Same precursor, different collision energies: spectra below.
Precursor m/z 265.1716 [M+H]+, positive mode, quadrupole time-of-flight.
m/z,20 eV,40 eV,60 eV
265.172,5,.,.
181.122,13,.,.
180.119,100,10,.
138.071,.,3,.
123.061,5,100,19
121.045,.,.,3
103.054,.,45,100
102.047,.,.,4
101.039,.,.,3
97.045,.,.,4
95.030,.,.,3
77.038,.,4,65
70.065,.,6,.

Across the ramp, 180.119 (C11H15FN+) is the base peak at the low end and 103.054 (C8H7+) at the high end.
Annotated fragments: 180.119 C11H15FN+; 123.061 C8H8F+; 103.054 C8H7+; 77.038 C6H5+. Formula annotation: C15H21FN2O. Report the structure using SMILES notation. CCC(N)C(=O)N(CCc1cccc(F)c1)C1CC1.
